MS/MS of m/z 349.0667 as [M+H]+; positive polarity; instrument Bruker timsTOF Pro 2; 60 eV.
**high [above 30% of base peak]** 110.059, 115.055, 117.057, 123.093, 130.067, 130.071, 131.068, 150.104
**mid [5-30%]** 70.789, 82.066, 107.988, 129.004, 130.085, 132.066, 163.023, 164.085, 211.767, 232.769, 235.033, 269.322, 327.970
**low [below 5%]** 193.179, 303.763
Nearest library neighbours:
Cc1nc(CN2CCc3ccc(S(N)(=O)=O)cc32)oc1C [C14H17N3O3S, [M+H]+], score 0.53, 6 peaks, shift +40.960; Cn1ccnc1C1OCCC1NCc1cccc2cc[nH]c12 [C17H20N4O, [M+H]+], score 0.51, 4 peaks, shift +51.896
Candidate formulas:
C13H14F2N2O5S (+0.8 ppm), C16H11ClF2N4O (+1.4 ppm), C10H13ClN6O6 (+2.6 ppm); 129 CHNOPSFCl formulas within 10 ppm
Proposed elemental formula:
C13H14F2N2O5S
Top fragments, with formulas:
117.057 C8H7N+
Groups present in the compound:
sulfonamide; carbamate; benzene ring
Which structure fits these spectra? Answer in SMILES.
O=C1OCCN1c1ccc(S(=O)(=O)N2CC(OC(F)F)C2)cc1
